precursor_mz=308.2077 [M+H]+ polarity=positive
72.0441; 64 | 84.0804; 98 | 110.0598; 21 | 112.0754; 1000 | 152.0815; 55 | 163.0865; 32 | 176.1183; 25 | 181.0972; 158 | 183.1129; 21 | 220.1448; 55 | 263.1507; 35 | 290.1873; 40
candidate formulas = C15H33NOS2 (+0.2 ppm), C15H25N5O2 (-1.3 ppm), C10H26ClN9 (+1.5 ppm), C14H29NO6 (+3.0 ppm)
formula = C15H25N5O2
diagnostic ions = 84.0804 = tetrahydropyridinium (piperidine type)
name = N4-(3-ethyl-1-methyl-1H-pyrazol-4-yl)-N1,N1-dimethylpiperidine-1,4-dicarboxamide
smiles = CCc1nn(C)cc1NC(=O)C1CCN(C(=O)N(C)C)CC1
instrument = Orbitrap ID-X
collision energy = 30% (normalized)
